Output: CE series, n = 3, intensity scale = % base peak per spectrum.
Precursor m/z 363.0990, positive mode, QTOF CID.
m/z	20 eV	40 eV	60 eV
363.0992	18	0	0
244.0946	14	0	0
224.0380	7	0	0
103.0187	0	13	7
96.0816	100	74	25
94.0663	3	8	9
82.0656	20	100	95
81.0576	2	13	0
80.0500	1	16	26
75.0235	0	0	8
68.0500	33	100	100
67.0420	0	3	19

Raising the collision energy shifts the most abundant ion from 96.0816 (C6H10N+) to 68.0500 (C4H6N+).
Q: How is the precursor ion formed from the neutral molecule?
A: [M+H]+
Q: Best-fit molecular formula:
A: C15H17F3N2O3S
Q: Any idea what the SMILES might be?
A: C=CCN(C1CC1)S(=O)(=O)c1ccc(C(=O)NCC(F)(F)F)cc1
